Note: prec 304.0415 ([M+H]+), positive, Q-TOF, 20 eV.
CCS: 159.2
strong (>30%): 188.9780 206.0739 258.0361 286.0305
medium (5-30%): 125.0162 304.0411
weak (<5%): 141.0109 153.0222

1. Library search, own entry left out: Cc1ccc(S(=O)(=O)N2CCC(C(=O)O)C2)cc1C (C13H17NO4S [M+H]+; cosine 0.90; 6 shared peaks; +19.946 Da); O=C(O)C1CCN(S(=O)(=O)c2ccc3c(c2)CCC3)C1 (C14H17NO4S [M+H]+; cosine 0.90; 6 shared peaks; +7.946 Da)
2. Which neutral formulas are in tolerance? C12H12Cl2FN3O (+0.3 ppm), C8H7F2N7O2S (-2.6 ppm), C12H14ClNO4S (+3.4 ppm), C16H8F3NS (+4.2 ppm); 60 CHNOPSFCl formulas within 10 ppm
3. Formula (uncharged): C12H14ClNO4S
4. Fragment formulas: 286.0305 C12H13ClNO3S+, 258.0361 C11H13ClNO2S+, 188.9780 C7H6ClO2S+
5. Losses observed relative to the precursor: H2O (water) to 286.0305, CH2O2 (formic acid (or H2O + CO)) to 258.0361
6. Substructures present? carboxylic acid, sulfonamide, benzene ring, pyrrolidine, aryl chloride
7. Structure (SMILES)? Cc1ccc(S(=O)(=O)N2CCC(C(=O)O)C2)c(Cl)c1
8. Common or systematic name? 1-(2-chloro-4-methylbenzenesulfonyl)pyrrolidine-3-carboxylic acid
